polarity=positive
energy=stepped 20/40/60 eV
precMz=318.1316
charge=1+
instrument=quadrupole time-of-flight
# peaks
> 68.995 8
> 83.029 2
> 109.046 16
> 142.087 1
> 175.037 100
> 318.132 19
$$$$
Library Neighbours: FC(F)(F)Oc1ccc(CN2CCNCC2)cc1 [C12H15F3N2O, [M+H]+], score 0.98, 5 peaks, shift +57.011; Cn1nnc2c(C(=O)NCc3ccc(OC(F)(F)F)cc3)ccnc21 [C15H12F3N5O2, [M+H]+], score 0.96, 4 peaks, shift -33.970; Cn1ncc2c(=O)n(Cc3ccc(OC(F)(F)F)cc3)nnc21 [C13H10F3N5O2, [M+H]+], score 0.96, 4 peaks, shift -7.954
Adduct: [M+H]+
Candidate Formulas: C10H24NO8P (+1.2 ppm), C15H18F3NO3 (+1.4 ppm), C13H15N7O3 (+2.2 ppm), C11H20N5O4P (-3.0 ppm), C11H25FNO4PS (+5.5 ppm); 47 CHNOPSFCl formulas within 10 ppm
Formula: C15H18F3NO3
Precursor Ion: C15H19F3NO3+
Smiles: c1(CN2CCOCC23CCOC3)ccc(OC(F)(F)F)cc1
